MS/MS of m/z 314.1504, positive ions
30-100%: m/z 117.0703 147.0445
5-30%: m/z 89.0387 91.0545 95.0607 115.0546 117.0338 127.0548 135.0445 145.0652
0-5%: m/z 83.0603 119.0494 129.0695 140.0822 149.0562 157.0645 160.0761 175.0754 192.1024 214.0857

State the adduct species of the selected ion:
[M+H]+
Neutral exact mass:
313.1426
Which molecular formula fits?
C17H19N3O3
Deduce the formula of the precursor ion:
C17H20N3O3+
Write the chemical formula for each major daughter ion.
147.0445 C9H7O2+, 145.0652 C10H9O+, 135.0445 C8H7O2+, 117.0703 C9H9+, 117.0338 C8H5O+, 115.0546 C9H7+, 95.0607 C5H7N2+, 89.0387 C7H5+
Structure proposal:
Cc1cnn(CC(=O)NCC2(c3ccc4c(c3)OCO4)CC2)c1
Instrument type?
Bruker timsTOF Pro 2
Energy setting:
40 eV
Collision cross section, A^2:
174.2
